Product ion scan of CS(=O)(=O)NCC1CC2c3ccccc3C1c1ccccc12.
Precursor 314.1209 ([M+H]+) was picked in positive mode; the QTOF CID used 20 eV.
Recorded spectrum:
tall, above 30% of base peak: m/z 219.1173 [C17H15+], 178.0782 [C14H10+]
medium, 5-30%: m/z 91.0543 [C7H7+]
short, below 5%: m/z 191.0848 [C15H11+], 141.0707 [C11H9+]
